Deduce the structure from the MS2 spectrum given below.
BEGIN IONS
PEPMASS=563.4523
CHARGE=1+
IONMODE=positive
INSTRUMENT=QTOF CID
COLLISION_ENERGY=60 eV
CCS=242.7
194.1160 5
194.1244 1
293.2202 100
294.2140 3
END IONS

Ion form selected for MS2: [2M+Na]+. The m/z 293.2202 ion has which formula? C15H30N2NaO2+. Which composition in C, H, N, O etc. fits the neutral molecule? C15H30N2O2. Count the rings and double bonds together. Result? 2. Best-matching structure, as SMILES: C(NC(=O)N1CCCC1(C)C)C(CCO)CC(C)C.
